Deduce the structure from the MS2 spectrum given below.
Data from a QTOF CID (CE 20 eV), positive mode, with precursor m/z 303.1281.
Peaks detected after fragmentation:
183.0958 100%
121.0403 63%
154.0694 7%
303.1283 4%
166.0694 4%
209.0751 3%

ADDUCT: [M+H]+
FORMULA: C15H18N4OS
SMILES: n1cccc(NC(=O)NCCc2nc3c(s2)CCCC3)c1
